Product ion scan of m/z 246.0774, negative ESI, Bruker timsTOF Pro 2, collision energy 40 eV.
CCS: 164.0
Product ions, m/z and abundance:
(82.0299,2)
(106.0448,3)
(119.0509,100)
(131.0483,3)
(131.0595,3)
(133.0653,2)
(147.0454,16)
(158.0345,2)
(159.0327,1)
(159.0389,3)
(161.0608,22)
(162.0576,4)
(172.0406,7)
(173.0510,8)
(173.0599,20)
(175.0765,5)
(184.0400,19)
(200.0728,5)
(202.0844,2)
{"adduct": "[M-H]-", "formula": "C13H13NO4", "smiles": "O=C(NC1(C(=O)O)CC1)c1ccc2c(c1)CCO2"}
